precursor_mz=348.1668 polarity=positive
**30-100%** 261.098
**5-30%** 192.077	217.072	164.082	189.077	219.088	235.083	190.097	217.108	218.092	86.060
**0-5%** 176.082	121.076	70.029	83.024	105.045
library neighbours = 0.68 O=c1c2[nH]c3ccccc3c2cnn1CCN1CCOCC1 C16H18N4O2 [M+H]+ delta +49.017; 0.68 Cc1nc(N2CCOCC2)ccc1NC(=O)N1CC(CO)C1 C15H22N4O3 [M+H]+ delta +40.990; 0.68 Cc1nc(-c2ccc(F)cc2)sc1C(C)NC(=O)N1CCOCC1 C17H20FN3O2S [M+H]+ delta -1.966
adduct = [M+H]+
neutral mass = 347.1594
formula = C16H21N5O4
fragments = 261.098 C12H13N4O3+; 235.083 C10H11N4O3+; 219.088 C10H11N4O2+; 217.108 C11H13N4O+; 217.072 C10H9N4O2+; 189.077 C9H9N4O+; 86.060 C4H8NO+
rdbe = 9
smiles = Cc1oc2nc3c(c(=O)n(CCN4CCOCC4)c(=O)n3C)n2c1C
instrument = Orbitrap ID-X
collision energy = 60% (normalized)
